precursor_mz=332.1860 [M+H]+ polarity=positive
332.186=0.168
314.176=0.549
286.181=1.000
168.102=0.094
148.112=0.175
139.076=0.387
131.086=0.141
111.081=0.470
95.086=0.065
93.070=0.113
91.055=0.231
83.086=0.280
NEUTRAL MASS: 331.1784
FORMULA: C19H25NO4
FRAGMENTS: 314.176 C19H24NO3+; 286.181 C18H24NO2+; 139.076 C8H11O2+; 111.081 C7H11O+; 83.086 C6H11+
RDBE: 8
SMILES: N(CC(CC)(C(=O)O)c1ccccc1)C(=O)C12CCCC1OCC2
INSTRUMENT: Bruker timsTOF Pro 2
COLLISION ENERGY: stepped 20/40/60 eV
CCS: 173.8
